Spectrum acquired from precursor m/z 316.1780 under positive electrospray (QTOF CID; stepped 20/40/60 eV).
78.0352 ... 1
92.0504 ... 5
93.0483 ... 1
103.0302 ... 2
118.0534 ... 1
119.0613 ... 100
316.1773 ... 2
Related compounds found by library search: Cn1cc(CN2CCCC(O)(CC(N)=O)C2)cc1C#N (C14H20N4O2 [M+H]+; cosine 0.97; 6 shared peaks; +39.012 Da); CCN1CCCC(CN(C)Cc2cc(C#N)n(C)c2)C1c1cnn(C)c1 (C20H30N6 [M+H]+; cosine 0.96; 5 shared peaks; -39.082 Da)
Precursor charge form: [M+H]+
Formula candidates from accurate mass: C16H21N5O2 (+3.8 ppm), C15H25NO6 (+8.0 ppm), C21H21N3 (-9.0 ppm); 22 CHNOPSFCl formulas within 10 ppm
Molecular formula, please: C16H21N5O2
Annotation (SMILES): Cc1noc(C2CC(O)C(CNCc3cc(C#N)n(C)c3)C2)n1
